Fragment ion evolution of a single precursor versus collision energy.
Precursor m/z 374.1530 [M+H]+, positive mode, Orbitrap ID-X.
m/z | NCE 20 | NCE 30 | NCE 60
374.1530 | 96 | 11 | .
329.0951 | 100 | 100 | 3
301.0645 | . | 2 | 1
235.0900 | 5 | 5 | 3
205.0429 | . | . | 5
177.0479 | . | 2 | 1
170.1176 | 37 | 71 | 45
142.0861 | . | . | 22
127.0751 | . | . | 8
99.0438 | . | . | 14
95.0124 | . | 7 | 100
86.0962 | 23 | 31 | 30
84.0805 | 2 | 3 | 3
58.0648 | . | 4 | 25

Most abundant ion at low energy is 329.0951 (C17H17N2O3S+); at high energy it is 95.0124 (C5H3O2+).
Q: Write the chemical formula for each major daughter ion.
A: 329.0951 C17H17N2O3S+; 95.0124 C5H3O2+; 86.0962 C5H12N+; 58.0648 C3H8N+
Q: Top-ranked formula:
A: C19H23N3O3S
Q: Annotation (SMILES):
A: CCOc1cccc2sc(N(CCCN(C)C)C(=O)c3ccco3)nc12
